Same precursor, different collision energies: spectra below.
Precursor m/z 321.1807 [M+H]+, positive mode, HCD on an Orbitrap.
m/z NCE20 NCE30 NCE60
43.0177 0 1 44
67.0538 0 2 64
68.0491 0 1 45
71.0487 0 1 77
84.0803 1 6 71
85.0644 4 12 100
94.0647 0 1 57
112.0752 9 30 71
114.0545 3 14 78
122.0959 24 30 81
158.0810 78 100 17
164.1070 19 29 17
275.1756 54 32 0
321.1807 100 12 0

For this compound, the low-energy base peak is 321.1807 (C17H25N2O4+) and the high-energy base peak is 85.0644 (C5H9O+).
Formula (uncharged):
C17H24N2O4
Identify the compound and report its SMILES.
CCc1ccccc1NC(=O)CC(NCC1CCCO1)C(=O)O
